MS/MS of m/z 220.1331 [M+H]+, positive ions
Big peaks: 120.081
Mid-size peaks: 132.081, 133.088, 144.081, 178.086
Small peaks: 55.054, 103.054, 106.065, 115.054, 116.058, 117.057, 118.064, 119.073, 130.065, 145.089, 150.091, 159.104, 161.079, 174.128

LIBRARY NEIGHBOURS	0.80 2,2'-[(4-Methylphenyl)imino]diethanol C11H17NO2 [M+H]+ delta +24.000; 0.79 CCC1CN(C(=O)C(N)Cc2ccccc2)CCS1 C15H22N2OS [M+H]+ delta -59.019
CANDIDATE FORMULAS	C13H17NO2 (-0.5 ppm), C8H18ClN5 (+3.4 ppm), C6H17N7S (-3.6 ppm)
FORMULA	C13H17NO2
CLASS	Phenylpropanoids and polyketides > Phenylpropanoic acids
SMILES	C=C(C)CNc1ccc(C(C)C(=O)O)cc1
NAME	alminoprofen
INSTRUMENT	Orbitrap ID-X
COLLISION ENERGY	NCE 60
